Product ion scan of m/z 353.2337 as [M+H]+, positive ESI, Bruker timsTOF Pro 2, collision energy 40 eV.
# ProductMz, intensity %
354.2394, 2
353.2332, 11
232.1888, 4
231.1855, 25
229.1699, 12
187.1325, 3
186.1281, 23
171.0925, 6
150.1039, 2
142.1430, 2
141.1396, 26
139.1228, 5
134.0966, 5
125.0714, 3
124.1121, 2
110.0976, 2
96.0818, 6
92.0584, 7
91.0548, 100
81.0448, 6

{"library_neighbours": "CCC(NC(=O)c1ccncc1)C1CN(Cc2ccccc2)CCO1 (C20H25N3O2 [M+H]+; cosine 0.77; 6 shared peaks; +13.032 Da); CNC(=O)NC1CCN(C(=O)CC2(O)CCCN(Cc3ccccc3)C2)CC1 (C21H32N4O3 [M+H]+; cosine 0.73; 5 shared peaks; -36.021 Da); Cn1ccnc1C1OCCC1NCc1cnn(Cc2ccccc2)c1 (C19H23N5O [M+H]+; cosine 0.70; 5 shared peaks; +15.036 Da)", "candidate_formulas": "C21H28N4O (+0.3 ppm), C21H36S2 (+1.6 ppm), C18H38ClO2P (-9.6 ppm); 26 CHNOPSFCl formulas within 10 ppm", "formula": "C21H28N4O", "fragments": "231.1855 C15H23N2+, 229.1699 C15H21N2+, 186.1281 C13H16N+, 141.1396 C8H17N2+, 91.0548 C7H7+", "groups": "amide, tertiary amine, benzene ring, pyrrolidine, pyrazole", "smiles": "CC12CN(Cc3ccccc3)CC1(C)CN(C(=O)CCc1cn[nH]c1)C2"}
